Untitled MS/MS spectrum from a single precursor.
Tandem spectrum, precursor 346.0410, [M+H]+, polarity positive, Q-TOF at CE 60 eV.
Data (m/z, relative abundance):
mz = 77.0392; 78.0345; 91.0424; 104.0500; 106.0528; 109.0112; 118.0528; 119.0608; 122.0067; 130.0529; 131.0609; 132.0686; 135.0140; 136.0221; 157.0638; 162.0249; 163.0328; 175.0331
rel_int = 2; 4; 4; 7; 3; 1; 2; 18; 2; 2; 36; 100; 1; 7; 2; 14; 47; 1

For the [M+H]+ case the neutral comes to 346.0410 - 1.0073 = 345.0337 Da.
Mass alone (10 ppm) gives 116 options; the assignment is C12H10F3N5S2, error +2.2 ppm, RDBE 9.
Going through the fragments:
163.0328 C8H7N2S+, loss of C4H4F3N3S
131.0609 C8H7N2+, loss of C4H4F3N3S2
119.0608 C7H7N2+, loss of C5H4F3N3S2
Note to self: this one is FC(F)(F)CNc1nnc(SCc2cccc3nccn23)s1, C12H10F3N5S2.
